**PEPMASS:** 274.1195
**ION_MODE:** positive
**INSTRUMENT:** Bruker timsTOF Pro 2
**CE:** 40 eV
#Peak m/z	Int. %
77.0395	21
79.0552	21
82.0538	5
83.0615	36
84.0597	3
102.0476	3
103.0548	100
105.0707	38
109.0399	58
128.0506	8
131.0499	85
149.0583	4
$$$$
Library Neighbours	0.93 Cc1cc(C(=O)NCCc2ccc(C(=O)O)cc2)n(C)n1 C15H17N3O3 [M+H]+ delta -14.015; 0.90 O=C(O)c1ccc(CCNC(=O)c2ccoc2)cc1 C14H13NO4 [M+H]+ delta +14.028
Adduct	[M+H]+
Formula	C14H15N3O3
Smiles	Cn1nccc1C(=O)NCCc1ccc(C(=O)O)cc1
Name	4-{2-[(1-methyl-1H-pyrazol-5-yl)formamido]ethyl}benzoic acid
